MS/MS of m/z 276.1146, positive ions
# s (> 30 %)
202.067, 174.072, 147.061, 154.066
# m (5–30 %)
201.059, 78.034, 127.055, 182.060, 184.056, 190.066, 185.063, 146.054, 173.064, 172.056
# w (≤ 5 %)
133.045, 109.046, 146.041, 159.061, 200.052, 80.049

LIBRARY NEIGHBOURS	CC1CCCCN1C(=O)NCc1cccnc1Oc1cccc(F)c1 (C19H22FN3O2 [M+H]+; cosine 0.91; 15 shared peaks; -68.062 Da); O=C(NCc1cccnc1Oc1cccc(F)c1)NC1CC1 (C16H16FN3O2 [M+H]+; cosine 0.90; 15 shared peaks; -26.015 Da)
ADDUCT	[M+H]+
NEUTRAL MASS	275.1070
CANDIDATE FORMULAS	C14H14FN3O2 (+1.2 ppm), C16H18ClNO (-1.3 ppm), C9H17F4N3S (-2.2 ppm), C11H15F2N3O3 (-3.0 ppm), C7H19F2N5S2 (+8.5 ppm); 24 CHNOPSFCl formulas within 10 ppm
FORMULA	C14H14FN3O2
SMILES	CNC(=O)NCc1cccnc1Oc1cccc(F)c1
NAME	1-{[2-(3-fluorophenoxy)pyridin-3-yl]methyl}-3-methylurea
INSTRUMENT	Bruker timsTOF Pro 2
COLLISION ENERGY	40 eV
CCS	161.1
